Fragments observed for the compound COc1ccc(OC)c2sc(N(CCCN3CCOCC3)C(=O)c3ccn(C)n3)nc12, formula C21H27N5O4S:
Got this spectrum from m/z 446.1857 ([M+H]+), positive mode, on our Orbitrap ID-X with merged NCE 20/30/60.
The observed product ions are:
peaks = [(100.0753, 117, "C5H10NO+"), (109.0392, 1000, "C5H5N2O+"), (126.0909, 38, "C7H12NO+"), (127.0497, 282), (128.1066, 274, "C7H14NO+"), (251.0849, 56, "C12H15N2O2S+"), (359.1168, 905, "C17H19N4O3S+"), (446.1851, 634, "C21H28N5O4S+")]
